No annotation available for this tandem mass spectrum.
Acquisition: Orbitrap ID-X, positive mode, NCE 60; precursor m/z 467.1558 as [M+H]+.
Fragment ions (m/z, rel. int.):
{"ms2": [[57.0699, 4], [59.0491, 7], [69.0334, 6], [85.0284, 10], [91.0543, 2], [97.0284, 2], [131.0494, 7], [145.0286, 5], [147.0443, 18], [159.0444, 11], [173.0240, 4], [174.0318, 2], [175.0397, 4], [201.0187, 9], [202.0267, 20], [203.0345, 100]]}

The [M+H]+ assignment implies a neutral mass of 467.1558 - 1.0073 = 466.1485 Da.
Mass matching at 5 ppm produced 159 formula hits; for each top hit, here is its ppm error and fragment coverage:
C21H24F2N4O4S -0.2 ppm, 100%
C23H30O6S2 +0.3 ppm, 100%
C23H22N4O7 -0.7 ppm, 100%
C18H23ClN8O5 +1.1 ppm, 100%
C22H26O11 +2.2 ppm, 100%
Rather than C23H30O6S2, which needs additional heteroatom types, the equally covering C22H26O11 is selected (+2.2 ppm, RDBE 10).
Consistent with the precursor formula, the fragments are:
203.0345 C11H7O4+, loss of C11H20O7
202.0267 C11H6O4+, loss of C11H21O7
201.0187 C11H5O4+, loss of C11H22O7
159.0444 C10H7O2+, loss of C12H20O9
85.0284 C4H5O2+, loss of C18H22O9
69.0334 C4H5O+, loss of C18H22O10
59.0491 C3H7O+, loss of C19H20O10
Suggested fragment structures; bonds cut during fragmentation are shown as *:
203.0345 *Oc1c2ccoc2cc2oc(=O)ccc12
202.0267 *Oc1c2ccoc2cc2oc(=O)ccc12
201.0187 *Oc1c2ccoc2cc2oc(=O)ccc12
85.0284 *OC(C)(C)C(*)O
Formula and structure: C22H26O11; CC(C)(OC1OC(CO)C(O)C(O)C1O)C(O)COc1c2ccoc2cc2oc(=O)ccc12
